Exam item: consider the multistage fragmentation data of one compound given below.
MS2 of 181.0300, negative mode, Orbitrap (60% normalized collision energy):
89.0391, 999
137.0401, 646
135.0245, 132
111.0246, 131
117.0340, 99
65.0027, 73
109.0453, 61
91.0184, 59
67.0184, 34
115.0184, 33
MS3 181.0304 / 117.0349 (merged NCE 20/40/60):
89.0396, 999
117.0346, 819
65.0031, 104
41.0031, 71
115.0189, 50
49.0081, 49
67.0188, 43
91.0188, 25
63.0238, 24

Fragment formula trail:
C9H6FO3-, minus CHFO2 gives C8H5O-
Question: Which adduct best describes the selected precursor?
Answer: [M-H]-
Question: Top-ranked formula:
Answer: C9H7FO3
Question: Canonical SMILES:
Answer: C1c2cccc(F)c2OC1C(=O)O
